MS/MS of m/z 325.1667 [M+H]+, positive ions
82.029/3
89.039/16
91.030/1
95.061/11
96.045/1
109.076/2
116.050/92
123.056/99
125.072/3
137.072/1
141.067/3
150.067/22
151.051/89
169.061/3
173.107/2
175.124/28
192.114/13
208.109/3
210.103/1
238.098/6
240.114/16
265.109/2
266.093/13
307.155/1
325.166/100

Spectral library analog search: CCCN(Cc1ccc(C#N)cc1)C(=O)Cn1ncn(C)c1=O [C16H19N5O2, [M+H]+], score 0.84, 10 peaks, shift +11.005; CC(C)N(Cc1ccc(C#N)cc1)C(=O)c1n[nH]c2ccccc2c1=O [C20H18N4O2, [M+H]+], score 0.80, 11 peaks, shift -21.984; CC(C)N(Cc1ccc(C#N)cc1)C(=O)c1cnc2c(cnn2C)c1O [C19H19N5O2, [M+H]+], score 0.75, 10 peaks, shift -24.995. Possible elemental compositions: C18H20N4O2 (+2.5 ppm), C15H30ClO3P (-8.3 ppm), C23H20N2 (-9.9 ppm); 34 CHNOPSFCl formulas within 10 ppm. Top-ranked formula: C18H20N4O2. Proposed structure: CCCN(Cc1ccc(C#N)cc1)C(=O)c1nc(C)c(C)[nH]c1=O. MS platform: Bruker timsTOF Pro 2. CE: stepped 20/40/60 eV. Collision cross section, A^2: 182.2.
